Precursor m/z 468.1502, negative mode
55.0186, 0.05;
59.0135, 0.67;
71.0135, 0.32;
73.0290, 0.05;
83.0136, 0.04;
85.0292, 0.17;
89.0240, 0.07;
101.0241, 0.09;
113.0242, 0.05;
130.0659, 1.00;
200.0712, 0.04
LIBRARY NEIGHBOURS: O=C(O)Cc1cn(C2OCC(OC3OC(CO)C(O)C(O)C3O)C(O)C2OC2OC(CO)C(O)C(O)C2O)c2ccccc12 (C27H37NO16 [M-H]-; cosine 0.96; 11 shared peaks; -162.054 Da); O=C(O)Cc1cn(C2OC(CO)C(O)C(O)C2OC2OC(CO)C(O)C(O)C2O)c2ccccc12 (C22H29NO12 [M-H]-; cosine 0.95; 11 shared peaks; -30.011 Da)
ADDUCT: [M-H]-
FORMULA: C21H27NO11
PRECURSOR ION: C21H26NO11-
FRAGMENTS: 130.0659 C9H8N-; 101.0241 C4H5O3-; 85.0292 C4H5O2-; 71.0135 C3H3O2-; 59.0135 C2H3O2-
DIAGNOSTIC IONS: 113.0242 = hexuronic-acid or hexose ring fragment; 59.0135 = acetate or sugar cross-ring ion
CLASS: Indolyl carboxylic acids and derivatives
SMILES: C1OC(n2cc(CC(=O)O)c3ccccc32)C(OC2OC(CO)C(O)C(O)C2O)C(O)C1O
INSTRUMENT: Orbitrap ID-X
COLLISION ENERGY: NCE 60
